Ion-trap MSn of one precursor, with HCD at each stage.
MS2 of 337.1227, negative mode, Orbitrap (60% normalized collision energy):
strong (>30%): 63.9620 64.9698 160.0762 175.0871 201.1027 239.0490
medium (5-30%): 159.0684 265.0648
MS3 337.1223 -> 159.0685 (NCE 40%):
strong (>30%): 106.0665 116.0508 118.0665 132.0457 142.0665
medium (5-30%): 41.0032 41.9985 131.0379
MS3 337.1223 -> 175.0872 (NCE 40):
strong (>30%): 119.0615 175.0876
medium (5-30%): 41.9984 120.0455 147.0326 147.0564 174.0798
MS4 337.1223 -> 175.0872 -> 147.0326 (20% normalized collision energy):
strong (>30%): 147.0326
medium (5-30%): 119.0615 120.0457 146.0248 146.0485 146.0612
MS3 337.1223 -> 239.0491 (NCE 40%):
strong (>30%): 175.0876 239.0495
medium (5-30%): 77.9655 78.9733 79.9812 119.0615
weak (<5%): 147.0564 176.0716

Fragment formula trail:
C16H21N2O4S- -(C6H12NO3S)-> C10H9NO-
C16H21N2O4S- -(C6H10O)-> C10H11N2O3S-
adduct	[M-H]-
formula	C16H22N2O4S
smiles	O=C1CCCc2cc(S(=O)(=O)NC3CCC(O)CC3)ccc2N1
